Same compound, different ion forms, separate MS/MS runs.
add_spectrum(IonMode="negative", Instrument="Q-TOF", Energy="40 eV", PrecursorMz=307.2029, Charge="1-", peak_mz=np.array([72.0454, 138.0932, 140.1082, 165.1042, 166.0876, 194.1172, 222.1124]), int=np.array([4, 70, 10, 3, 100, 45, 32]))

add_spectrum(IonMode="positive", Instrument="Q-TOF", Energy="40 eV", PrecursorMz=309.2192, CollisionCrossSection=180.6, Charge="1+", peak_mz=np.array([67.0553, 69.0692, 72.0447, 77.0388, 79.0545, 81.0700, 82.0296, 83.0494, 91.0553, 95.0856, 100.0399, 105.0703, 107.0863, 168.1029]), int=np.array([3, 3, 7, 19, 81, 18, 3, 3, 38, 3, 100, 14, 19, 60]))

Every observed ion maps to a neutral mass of 308.2102 from 307.2029 as [M-H]-; 308.2119 from 309.2192 as [M+H]+.
Q: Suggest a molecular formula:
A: C17H28N2O3
Q: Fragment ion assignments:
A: from the [M-H]- precursor, 222.1124 C12H16NO3-, 194.1172 C11H16NO2-, 166.0876 C9H12NO2-, 140.1082 C8H14NO-, 138.0932 C8H12NO-
Q: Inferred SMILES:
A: O=C(CCC(=O)NC1CCOC(C2CC2)C1)NC1CCCC1
